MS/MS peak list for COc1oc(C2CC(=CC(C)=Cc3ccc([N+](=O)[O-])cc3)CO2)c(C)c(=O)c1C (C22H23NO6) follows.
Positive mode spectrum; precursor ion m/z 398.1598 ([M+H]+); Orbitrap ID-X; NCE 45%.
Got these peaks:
peak_mz | RA | label
83.013 | 0.17 | 
115.039 | 0.20 | 
153.055 | 0.38 | C8H9O3+
159.081 | 0.20 | C11H11O+
168.079 | 1.00 | C9H12O3+
173.097 | 0.19 | C12H13O+
174.104 | 0.17 | C12H14O+
203.107 | 0.22 | C13H15O2+
